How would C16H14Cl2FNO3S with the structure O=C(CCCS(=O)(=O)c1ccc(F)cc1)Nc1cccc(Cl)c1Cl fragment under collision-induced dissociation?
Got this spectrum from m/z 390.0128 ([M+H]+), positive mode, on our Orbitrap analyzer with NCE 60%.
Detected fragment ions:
strong (> 30 %): [123.035 [C3H9NO2S+] / 158.991 [C6H4FO2S+]]
medium (5–30 %): [113.039 / 142.996 [C6H4FOS+] / 201.038 [C9H10FO2S+]]
